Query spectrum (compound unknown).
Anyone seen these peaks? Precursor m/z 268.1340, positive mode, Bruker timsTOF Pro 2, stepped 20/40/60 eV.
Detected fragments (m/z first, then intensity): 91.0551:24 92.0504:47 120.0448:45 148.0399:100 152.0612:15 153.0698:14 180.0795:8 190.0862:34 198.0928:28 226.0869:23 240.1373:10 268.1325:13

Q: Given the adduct [M+H-CH3OH]+, what is the neutral mass? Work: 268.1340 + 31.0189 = 299.1529 Da.
25 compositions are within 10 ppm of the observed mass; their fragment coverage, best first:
C18H21NO3 +2.7 ppm, 100%
C12H22N5O2P +6.1 ppm, 100%
C13H22ClN5O +5.5 ppm, 87%
Tie-break: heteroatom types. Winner C18H21NO3 (+2.7 ppm, RDBE 9); runner-up C12H22N5O2P needs more element kinds.
Going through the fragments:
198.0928 C13H12NO+, loss of C4H6O
190.0862 C11H12NO2+, loss of benzene (C6H6)
148.0399 C8H6NO2+, loss of C9H12
120.0448 C7H6NO+, loss of C10H12O
92.0504 C6H6N+, loss of C11H12O2
Portions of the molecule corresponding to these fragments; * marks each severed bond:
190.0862 *C(*)C(=O)Nc1ccccc1OCCC
92.0504 *Nc1ccccc1*
The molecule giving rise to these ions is CCCOc1ccccc1NC(=O)C(OC)c1ccccc1 (C18H21NO3).
A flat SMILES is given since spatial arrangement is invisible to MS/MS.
